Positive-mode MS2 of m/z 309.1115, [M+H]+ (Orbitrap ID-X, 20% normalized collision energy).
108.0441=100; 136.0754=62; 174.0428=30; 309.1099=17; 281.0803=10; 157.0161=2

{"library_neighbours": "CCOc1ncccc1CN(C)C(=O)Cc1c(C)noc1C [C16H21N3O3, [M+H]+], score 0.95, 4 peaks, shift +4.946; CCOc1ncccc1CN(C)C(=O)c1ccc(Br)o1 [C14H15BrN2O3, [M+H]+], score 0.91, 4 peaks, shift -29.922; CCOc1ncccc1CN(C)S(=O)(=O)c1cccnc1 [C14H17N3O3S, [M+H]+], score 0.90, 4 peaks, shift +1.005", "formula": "C14H17ClN4O2", "fragments": "174.0428 C6H9ClN3O+, 136.0754 C8H10NO+, 108.0441 C6H6NO+", "groups": "amide, pyridine, pyrazole, aryl chloride", "smiles": "CCOc1ncccc1CNC(=O)c1nn(CC)cc1Cl", "name": "4-CHLORO-N-[(2-ETHOXYPYRIDIN-3-YL)METHYL]-1-ETHYL-1H-PYRAZOLE-3-CARBOXAMIDE"}
